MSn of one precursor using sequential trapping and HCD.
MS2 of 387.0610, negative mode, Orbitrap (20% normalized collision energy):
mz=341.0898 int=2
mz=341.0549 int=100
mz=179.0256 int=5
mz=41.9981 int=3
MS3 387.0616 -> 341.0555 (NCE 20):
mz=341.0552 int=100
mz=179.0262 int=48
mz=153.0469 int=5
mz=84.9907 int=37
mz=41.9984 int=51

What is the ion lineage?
C16H11F4N2O5- -(CH2O2)-> C15H9F4N2O3-
Q: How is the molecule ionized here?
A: [M+HCOO]-
Q: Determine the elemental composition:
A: C15H10F4N2O3
Q: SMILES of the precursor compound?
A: NC(=O)c1cc(NC(=O)c2ccccc2OC(F)(F)F)ccc1F
